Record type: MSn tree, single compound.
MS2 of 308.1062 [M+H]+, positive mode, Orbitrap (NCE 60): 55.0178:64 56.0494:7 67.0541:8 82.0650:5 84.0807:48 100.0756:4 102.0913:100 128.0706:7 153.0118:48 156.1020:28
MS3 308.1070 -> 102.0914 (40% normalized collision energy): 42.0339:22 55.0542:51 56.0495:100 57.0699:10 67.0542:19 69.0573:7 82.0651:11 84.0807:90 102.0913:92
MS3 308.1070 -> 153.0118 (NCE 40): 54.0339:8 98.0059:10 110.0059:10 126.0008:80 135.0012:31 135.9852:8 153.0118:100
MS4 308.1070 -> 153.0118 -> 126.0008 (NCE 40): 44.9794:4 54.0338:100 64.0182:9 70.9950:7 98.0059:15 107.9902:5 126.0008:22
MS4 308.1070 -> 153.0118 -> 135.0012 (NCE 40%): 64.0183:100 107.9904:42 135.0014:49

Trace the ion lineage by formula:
C14H18N3O3S+ -(C9H6N2O2S)-> C5H12NO+
C14H18N3O3S+ -(C8H13NO2)-> C6H5N2OS+ -(CHN)-> C5H4NOS+
C14H18N3O3S+ -(C8H13NO2)-> C6H5N2OS+ -(H2O)-> C6H3N2S+
Provide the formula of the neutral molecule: C14H17N3O3S. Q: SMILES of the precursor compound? C(CC(=O)N1CCC(CO)C1)n1cnc2sccc2c1=O.
